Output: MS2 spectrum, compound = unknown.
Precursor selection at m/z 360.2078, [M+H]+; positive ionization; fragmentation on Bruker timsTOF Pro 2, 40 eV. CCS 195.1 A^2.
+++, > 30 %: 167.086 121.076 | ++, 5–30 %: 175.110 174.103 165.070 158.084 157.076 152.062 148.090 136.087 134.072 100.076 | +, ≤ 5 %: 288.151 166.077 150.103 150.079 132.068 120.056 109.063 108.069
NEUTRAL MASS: 359.1998
FORMULA: C23H25N3O
NAME: 1-{3-[({[1,1'-biphenyl]-3-yl}methyl)amino]pyridin-2-yl}piperidin-4-ol
SMILES: OC1CCN(c2ncccc2NCc2cccc(-c3ccccc3)c2)CC1
